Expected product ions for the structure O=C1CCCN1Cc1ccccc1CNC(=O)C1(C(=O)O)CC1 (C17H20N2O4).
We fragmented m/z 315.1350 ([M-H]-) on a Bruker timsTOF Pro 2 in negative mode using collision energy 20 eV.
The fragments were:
intense: m/z 186.092	271.145	315.135
moderate: m/z 84.045
faint: m/z 116.050
Ion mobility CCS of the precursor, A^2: 187.3
